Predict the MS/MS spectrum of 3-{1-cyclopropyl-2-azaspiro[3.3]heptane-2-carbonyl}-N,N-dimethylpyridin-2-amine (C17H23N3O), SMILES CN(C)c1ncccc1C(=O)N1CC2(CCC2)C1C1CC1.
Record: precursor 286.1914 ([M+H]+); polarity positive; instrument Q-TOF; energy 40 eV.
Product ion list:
{"masses": [77.0387,78.0340,79.0545,80.0497,91.0548,92.0496,93.0450,93.0701,94.0654,95.0611,104.0498,119.0611,120.0446,121.0400,121.0764,122.0603,131.0606,149.0715], "heights": [4.7,18.8,5.1,8.6,2.2,10.7,3.5,4.3,12.7,2.4,4.2,3.2,2.8,4.6,31.9,6.1,3.2,100.0], "assignment": ["C6H5+","C5H4N+","C6H7+","C5H6N+","C7H7+","C6H6N+","C5H5N2+","C7H9+","C6H8N+","","C7H6N+","C7H7N2+","C7H6NO+","C6H5N2O+","C7H9N2+","C7H8NO+","C8H7N2+","C8H9N2O+"]}
